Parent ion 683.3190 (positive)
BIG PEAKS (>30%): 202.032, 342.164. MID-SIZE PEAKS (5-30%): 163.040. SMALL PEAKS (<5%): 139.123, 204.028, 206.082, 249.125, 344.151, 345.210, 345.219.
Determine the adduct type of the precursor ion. [2M+H]+. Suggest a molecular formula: C19H23N3OS. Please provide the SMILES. Cc1nc(-c2ccc(C(=O)N3CC4CCN(C)CC4C3)cc2)cs1. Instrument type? Bruker timsTOF Pro 2. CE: 60 eV. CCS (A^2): 279.9.
